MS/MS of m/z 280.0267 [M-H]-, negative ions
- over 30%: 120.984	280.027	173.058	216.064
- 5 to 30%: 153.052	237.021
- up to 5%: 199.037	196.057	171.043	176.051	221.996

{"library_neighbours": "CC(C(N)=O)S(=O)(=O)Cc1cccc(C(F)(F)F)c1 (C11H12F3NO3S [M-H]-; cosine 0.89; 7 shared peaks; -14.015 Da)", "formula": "C10H10F3NO3S", "precursor_ion": "C10H9F3NO3S-", "fragments": "237.021 C9H8F3O2S-; 120.984 C2H3NO3S-", "neutral_losses": "CHNO (isocyanic acid) to 237.021", "groups": "amide, sulfone, benzene ring, trifluoromethyl", "smiles": "C(c1cccc(C(F)(F)F)c1)S(=O)(=O)CC(N)=O", "name": "2-{[3-(trifluoromethyl)phenyl]methanesulfonyl}acetamide", "instrument": "Bruker timsTOF Pro 2", "collision_energy": "20 eV", "ccs": "153.9"}
